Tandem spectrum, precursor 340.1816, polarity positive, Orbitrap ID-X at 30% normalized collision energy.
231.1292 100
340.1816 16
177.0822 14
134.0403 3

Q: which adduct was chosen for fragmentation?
[M+H]+
Enter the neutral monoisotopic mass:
339.1747
What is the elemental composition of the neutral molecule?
C20H22FN3O
Precursor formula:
C20H23FN3O+
Total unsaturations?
11
Any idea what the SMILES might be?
c1(C#N)ccc(CN2CCCC(COc3ccnc(C)c3)C2)c(F)c1
